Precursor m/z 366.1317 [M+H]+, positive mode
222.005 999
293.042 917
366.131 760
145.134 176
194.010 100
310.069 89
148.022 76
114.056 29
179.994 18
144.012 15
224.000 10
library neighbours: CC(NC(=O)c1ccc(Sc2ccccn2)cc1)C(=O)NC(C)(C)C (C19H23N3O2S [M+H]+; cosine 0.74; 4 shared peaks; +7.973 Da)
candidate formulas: C25H19NS (+1.7 ppm), C17H23N3O2S2 (+3.4 ppm), C9H26Cl2N7O2P (-5.0 ppm); 95 CHNOPSFCl formulas within 10 ppm
formula: C17H23N3O2S2
rdbe: 8
groups: amide, thioether, benzene ring, thiazole
smiles: CN(CC(=O)NC(C)(C)C)C(=O)CSCc1nc2ccccc2s1
instrument: Bruker timsTOF Pro 2
collision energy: 20 eV
ccs: 183.3
